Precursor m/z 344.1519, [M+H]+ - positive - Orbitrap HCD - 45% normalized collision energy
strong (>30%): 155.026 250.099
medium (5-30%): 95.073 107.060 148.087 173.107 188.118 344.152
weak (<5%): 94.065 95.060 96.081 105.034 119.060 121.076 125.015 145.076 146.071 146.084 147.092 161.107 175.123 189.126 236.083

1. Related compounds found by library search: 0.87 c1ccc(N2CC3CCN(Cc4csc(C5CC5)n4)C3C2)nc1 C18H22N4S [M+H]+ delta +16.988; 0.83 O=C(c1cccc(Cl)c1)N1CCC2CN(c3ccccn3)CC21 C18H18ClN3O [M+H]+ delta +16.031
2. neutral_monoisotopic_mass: 343.1451
3. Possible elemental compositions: C9H19F6N5O2 (+1.0 ppm), C19H22ClN3O (-1.5 ppm), C12H19ClFN9 (+3.0 ppm); 24 CHNOPSFCl formulas within 5 ppm
4. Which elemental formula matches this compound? C19H22ClN3O
5. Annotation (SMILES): COc1cccc(CN2CCC3CN(c4ccccn4)CC32)c1Cl
